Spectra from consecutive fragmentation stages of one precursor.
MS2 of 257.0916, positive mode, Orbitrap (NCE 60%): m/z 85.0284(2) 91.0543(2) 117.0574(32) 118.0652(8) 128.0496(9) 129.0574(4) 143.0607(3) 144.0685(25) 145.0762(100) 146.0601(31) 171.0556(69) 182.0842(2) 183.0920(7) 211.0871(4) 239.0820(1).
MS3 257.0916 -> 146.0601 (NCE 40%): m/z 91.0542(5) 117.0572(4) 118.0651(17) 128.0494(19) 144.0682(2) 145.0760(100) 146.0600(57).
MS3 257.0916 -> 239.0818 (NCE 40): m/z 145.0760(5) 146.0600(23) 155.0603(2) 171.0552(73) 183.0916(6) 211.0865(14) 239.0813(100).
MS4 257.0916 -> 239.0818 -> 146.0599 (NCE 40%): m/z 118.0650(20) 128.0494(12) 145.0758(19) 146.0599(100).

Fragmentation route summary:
C14H13N2O3+ -(H2O)-> C14H11N2O2+
Question: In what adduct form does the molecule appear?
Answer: [M+H]+
Question: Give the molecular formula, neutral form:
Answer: C14H12N2O3
Question: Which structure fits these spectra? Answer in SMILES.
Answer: O=C(O)C1CC1C(=O)Nc1ccc2ncccc2c1
